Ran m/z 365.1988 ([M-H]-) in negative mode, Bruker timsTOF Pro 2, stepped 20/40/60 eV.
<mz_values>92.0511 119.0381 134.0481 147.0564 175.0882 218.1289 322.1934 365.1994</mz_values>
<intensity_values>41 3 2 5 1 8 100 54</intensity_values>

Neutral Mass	366.2056
Candidate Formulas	C15H32Cl2N6 (-1.3 ppm), C21H26N4O2 (+1.4 ppm), C13H30N6O4S (+3.1 ppm); 42 CHNOPSFCl formulas within 10 ppm
Formula	C21H26N4O2
Fragments	322.1934 C20H24N3O-; 218.1289 C12H16N3O-; 147.0564 C8H7N2O-; 92.0511 C6H6N-
Rdbe	11
Smiles	NC(=O)Nc1ccc(C(=O)NCC2CCN(CCc3ccccc3)C2)cc1
